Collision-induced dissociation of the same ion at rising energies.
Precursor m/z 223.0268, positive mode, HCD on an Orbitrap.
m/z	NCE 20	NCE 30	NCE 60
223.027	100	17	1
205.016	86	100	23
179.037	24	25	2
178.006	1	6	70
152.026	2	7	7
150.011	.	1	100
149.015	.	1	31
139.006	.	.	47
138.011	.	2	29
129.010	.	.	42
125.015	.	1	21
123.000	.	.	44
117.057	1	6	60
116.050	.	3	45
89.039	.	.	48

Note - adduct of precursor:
[M+H]+
Write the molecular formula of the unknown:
C10H7ClN2O2
What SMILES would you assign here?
O=C(O)c1cn[nH]c1-c1ccccc1Cl
